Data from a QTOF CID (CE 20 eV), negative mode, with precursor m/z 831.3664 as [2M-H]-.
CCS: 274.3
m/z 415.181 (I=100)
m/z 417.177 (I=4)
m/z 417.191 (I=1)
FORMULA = C21H28N4O3S
RDBE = 10
